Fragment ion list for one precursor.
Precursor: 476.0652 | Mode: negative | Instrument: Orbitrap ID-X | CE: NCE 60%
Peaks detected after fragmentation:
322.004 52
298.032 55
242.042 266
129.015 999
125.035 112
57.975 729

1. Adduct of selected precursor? [M+Cl]-
2. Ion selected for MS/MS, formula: C22H17ClF2N3O3S-
3. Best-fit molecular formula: C22H17F2N3O3S
4. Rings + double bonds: 15
5. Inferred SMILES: Cc1nc2scc(-c3cccc(NC(=O)COc4ccc(F)cc4F)c3)n2c(=O)c1C
